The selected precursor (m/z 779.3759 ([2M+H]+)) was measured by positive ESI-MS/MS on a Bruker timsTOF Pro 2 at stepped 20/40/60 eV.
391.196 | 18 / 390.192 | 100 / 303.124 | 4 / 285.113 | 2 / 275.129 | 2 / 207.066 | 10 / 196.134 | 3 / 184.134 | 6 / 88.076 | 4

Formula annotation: C21H27NO6
Q: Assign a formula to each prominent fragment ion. 390.192 C21H28NO6+; 207.066 C11H11O4+; 184.134 C10H18NO2+
Substructures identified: lactone, amide, phenol, alcohol, methoxy, benzene ring
Elucidated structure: COc1c(C)c2c(c(O)c1CC=C(C)CCC(=O)N1CC(C)(O)C1)C(=O)OC2
